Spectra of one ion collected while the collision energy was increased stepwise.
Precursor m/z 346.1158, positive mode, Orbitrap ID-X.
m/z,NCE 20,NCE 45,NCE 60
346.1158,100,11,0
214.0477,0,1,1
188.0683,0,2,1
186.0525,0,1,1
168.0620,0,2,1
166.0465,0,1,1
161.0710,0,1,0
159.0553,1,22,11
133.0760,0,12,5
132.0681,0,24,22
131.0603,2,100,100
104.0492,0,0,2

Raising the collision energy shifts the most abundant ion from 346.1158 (C18H15F3N3O+) to 131.0603 (C8H7N2+).
Adduct	[M+H]+
Fragments	159.0553 C9H7N2O+, 133.0760 C8H9N2+, 132.0681 C8H8N2+, 131.0603 C8H7N2+
Formula	C18H14F3N3O
Smiles	O=C(Cc1c[nH]c2ncccc12)N1CCc2c1cccc2C(F)(F)F
